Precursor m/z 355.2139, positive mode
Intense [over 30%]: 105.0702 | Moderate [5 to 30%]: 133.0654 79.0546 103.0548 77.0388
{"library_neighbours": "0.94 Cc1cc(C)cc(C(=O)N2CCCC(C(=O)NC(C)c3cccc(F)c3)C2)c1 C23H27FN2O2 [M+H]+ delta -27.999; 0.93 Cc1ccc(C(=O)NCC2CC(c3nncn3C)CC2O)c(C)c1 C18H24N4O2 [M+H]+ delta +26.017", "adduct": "[M+H]+", "neutral_mass": "354.2056", "formula": "C20H26N4O2", "smiles": "Cc1cccc(C)c1C(=O)N1CC(c2nc(COC)n[nH]2)C(C2CC2)C1", "instrument": "Bruker timsTOF Pro 2", "collision_energy": "60 eV", "ccs": "187.2"}
